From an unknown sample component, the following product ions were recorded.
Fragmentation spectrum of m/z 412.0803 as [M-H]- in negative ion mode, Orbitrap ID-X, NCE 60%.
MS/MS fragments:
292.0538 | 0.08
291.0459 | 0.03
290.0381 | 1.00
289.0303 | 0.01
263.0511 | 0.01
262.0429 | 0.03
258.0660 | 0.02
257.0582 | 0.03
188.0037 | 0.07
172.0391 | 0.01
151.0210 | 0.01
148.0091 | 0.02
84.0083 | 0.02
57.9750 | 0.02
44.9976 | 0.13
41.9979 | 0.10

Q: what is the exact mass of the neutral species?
413.0868
Formula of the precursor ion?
C20H18N3O3S2-
Exercise: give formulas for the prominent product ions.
292.0538 C16H10N3OS-; 290.0381 C16H8N3OS-
Neutral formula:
C20H19N3O3S2
Structure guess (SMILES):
CC(C)(C)S(=O)(=O)c1cc2c(Nc3ccc4scnc4c3)ccnc2cc1O
